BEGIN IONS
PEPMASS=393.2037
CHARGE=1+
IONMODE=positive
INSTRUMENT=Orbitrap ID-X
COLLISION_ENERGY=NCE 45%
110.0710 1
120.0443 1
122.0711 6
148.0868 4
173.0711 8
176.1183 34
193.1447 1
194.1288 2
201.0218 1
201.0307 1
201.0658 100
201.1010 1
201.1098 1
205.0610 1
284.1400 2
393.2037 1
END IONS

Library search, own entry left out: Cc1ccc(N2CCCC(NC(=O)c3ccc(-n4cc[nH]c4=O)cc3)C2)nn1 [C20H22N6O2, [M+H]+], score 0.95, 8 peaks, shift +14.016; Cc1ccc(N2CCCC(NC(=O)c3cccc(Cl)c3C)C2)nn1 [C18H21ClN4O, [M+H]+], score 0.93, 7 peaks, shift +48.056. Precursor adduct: [M+H]+. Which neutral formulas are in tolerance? C18H33O7P (+0.1 ppm), C21H24N6O2 (+0.9 ppm), C16H27F3N6S (-1.5 ppm), C11H30F2N8OS2 (+3.1 ppm), C15H26F2N6O4 (-4.9 ppm); 44 CHNOPSFCl formulas within 5 ppm. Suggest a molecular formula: C21H24N6O2. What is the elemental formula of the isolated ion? C21H25N6O2+. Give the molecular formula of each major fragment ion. 201.0658 C11H9N2O2+, 176.1183 C10H14N3+, 173.0711 C10H9N2O+, 148.0868 C8H10N3+, 122.0711 C6H8N3+. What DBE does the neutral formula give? 13. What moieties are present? amide; benzene ring; piperidine; imidazole. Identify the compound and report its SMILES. Cc1ccc(N2CCCC(NC(=O)c3ccc(-n4c(C)c[nH]c4=O)cc3)C2)nn1.
